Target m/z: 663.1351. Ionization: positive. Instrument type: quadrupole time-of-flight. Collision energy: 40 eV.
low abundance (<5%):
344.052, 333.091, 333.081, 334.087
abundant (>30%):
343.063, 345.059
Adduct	[2M+Na]+
Neutral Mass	320.0728
Formula	C16H14ClFN2O2
